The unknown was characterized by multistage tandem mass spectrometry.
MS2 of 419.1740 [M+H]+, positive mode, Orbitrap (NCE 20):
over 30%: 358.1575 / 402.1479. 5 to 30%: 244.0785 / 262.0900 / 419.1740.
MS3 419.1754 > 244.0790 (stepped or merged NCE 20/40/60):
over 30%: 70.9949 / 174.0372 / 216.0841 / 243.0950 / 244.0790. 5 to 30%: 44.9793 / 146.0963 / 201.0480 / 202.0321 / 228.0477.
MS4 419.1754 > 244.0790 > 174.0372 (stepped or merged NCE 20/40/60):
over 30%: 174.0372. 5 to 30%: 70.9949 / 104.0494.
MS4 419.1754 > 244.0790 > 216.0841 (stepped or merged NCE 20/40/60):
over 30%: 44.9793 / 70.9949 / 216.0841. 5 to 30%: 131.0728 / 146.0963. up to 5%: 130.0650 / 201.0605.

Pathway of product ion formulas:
C20H27N4O4S+ -(C6H13N3O3)-> C14H14NOS+ -(C4H6O)-> C10H8NS+
C20H27N4O4S+ -(C6H13N3O3)-> C14H14NOS+ -(CO)-> C13H14NS+
Question: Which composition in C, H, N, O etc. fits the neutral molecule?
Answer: C20H26N4O4S
Question: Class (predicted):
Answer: Carboxylic acids and derivatives / Amino acids, peptides, and analogues
Question: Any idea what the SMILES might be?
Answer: s1cc(CC(=O)NC(CCCNC(N)=O)C(=O)O)nc1-c1ccc(C(C)C)cc1
